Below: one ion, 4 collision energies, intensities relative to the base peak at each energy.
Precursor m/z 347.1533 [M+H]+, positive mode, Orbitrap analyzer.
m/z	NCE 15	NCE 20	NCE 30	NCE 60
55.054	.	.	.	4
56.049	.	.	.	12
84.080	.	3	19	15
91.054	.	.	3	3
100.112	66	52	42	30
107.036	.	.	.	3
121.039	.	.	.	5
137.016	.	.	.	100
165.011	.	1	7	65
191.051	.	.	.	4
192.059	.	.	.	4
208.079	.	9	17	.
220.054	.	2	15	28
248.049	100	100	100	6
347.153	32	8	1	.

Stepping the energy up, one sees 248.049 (C11H10N3O2S+) lose its lead to 137.016 (C6H5N2S+).
Assigned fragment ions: 248.049 C11H10N3O2S+, 220.054 C10H10N3OS+, 165.011 C7H5N2OS+, 137.016 C6H5N2S+, 100.112 C6H14N+, 84.080 C5H10N+, 56.049 C3H6N+
What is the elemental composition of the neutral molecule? C17H22N4O2S
What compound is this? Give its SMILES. Oc1c(C(c2ccco2)N2CCCC(C)C2)sc2nc(CC)nn12
